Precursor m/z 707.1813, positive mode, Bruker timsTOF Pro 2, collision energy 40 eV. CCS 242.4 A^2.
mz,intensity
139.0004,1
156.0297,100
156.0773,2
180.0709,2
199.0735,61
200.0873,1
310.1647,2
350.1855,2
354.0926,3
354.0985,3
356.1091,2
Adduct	[2M+H]+
Neutral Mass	353.0875
Formula	C17H14F3NO4
Fragments	156.0297 C6H6NO4+
Rdbe	10
Groups	carboxylic acid, amide, benzene ring, furan, trifluoromethyl
Smiles	FC(F)(F)c1cccc(C2(NC(=O)c3cc(C(=O)O)co3)CCC2)c1
